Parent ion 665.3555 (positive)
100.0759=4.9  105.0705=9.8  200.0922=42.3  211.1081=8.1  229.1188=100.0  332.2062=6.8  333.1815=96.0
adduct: [2M+H]+
neutral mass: 332.1736
formula: C18H24N2O4
fragments: 333.1815 C18H25N2O4+; 229.1188 C10H17N2O4+; 200.0922 C9H14NO4+
smiles: CC(c1ccccc1)N1CC(C(=O)N2CC(O)CC2CO)CC1=O
instrument: Bruker timsTOF Pro 2
collision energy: 20/40/60 eV combined
ccs: 255.6
